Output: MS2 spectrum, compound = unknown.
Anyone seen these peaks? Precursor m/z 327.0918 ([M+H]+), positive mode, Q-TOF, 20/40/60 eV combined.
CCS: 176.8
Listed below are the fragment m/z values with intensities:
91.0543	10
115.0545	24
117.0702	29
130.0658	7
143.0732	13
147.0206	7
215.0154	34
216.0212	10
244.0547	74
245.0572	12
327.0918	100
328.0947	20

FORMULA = C16H14N4O2S
SMILES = Cc1cc(C(=O)Nc2nnc(C3(c4ccccc4)CC3)s2)no1
